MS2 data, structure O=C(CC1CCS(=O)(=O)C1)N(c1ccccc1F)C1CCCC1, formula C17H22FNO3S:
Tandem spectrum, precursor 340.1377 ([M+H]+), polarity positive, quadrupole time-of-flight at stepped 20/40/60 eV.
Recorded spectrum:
161.0272   999 C6H9O3S+
133.0324   564 C5H9O2S+
180.1188   381 C11H15FN+
340.1381   367 C17H23FNO3S+
178.0668   299 C10H9FNO+
112.0562   297 C6H7FN+
272.0756   118 C12H15FNO3S+
150.0719   88 C9H9FN+
246.1291   73 C15H17FNO+
163.0238   62
69.0700   59 C5H9+
207.1056   53
67.0544   51 C5H7+
111.0472   46
92.0498   36 C6H6N+
122.0405   32 C7H5FN+
